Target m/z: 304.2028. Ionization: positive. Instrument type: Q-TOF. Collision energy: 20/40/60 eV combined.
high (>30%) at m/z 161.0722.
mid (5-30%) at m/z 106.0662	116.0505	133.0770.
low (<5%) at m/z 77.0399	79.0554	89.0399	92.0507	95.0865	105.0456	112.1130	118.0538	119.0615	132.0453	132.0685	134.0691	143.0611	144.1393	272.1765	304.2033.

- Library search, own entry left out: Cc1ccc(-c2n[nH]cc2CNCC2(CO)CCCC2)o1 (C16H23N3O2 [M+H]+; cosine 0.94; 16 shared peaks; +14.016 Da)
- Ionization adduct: [M+H]+
- Formula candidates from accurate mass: C15H30NO3P (-2.7 ppm), C17H25N3O2 (+2.8 ppm), C12H25F4N3O (+7.1 ppm), C12H23F2N7 (-9.2 ppm); 11 CHNOPSFCl formulas within 10 ppm
- What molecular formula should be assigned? C17H25N3O2
- Can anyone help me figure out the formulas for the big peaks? 161.0722 C9H9N2O+; 133.0770 C8H9N2+; 106.0662 C7H8N+
- Predicted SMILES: COC1(CNCc2c[nH]nc2-c2ccc(C)o2)CCCCC1
